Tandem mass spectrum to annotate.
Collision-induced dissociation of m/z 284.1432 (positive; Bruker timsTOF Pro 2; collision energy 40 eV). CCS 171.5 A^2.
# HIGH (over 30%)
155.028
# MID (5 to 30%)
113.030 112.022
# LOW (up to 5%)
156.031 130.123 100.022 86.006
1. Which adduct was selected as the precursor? [M+H]+
2. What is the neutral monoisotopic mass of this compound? 283.1354
3. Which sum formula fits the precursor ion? C13H22N3O2S+
4. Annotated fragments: 155.028 C6H7N2OS+, 113.030 C5H7NS+, 112.022 C5H6NS+
5. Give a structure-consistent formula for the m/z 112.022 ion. C5H6NS+
6. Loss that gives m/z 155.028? C7H15NO
7. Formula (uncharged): C13H21N3O2S
8. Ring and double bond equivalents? 5
9. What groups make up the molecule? urea, morpholine, thiazole
10. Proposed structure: CCC1(C)CN(C(=O)NCc2scnc2C)CCO1
